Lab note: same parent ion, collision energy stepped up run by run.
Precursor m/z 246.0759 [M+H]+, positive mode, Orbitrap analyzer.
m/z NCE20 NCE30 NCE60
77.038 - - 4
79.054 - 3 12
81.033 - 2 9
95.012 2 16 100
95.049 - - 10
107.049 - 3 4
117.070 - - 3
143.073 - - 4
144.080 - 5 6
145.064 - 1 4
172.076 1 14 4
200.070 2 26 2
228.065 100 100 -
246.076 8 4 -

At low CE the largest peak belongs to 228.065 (C13H10NO3+); by high CE, 95.012 (C5H3O2+) is largest.
Q: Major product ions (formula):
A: 228.065 C13H10NO3+, 200.070 C12H10NO2+, 172.076 C11H10NO+, 95.012 C5H3O2+, 79.054 C6H7+
Q: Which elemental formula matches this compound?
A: C13H11NO4
Q: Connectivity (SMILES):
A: Cc1ccc(C(=O)O)cc1NC(=O)c1ccco1
